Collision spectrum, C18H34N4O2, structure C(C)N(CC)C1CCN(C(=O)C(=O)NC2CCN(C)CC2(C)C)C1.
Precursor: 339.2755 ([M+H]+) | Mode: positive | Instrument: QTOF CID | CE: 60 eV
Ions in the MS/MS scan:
mz:169.134 | h:209 | label:C9H17N2O+ / mz:135.092 | h:192 | label:C8H11N2+ / mz:126.128 | h:582 | label:C8H16N+ / mz:94.065 | h:195 | label:C6H8N+ / mz:84.081 | h:1000 | label:C5H10N+ / mz:83.086 | h:337 | label:C6H11+
mz:83.073 | h:226 | label:C5H9N+ / mz:82.065 | h:321 | label:C5H8N+
CCS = 188.2
